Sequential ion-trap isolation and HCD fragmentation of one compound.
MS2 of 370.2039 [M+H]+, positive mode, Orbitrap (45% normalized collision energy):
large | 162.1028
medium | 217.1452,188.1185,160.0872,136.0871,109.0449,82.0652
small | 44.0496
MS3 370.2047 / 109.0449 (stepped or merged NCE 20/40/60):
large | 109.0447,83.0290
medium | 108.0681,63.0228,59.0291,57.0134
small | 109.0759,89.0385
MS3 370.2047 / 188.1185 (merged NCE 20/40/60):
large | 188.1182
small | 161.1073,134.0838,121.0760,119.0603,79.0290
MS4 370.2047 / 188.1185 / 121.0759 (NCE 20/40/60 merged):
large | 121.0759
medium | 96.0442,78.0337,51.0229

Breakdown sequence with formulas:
C20H25FN5O+, minus C13H19N5O gives C7H6F+
C20H25FN5O+, minus C9H11FN2O gives C11H14N3+, minus C4H5N gives C7H9N2+
{"formula": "C20H24FN5O", "smiles": "O=C(CN1CCN(c2ccc(C3CC3)nn2)CC1)NCc1ccc(F)cc1"}
